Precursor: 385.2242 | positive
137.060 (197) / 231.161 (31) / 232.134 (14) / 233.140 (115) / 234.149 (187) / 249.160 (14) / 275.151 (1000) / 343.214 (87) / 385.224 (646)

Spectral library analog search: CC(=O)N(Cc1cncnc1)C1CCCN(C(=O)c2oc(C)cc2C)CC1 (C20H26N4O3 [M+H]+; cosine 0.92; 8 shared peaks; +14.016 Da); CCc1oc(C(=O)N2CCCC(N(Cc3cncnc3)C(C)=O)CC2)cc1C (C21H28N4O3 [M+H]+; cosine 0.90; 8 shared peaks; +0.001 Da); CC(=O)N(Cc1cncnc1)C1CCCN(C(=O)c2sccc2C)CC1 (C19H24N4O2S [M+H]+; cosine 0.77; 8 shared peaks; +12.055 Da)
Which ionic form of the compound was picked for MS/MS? [M+H]+
Proposed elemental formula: C21H28N4O3
Assign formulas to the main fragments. 343.214 C19H27N4O2+, 275.151 C14H19N4O2+, 234.149 C14H20NO2+, 233.140 C12H17N4O+, 137.060 C8H9O2+
Which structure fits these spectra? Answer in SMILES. CCc1cc(C)c(C(=O)N2CCCC(N(Cc3cncnc3)C(C)=O)CC2)o1
Which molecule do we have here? N-[1-(5-ethyl-3-methylfuran-2-carbonyl)azepan-4-yl]-N-[(pyrimidin-5-yl)methyl]acetamide
Which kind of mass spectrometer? Bruker timsTOF Pro 2
Which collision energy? 20 eV
Collision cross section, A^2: 192.8
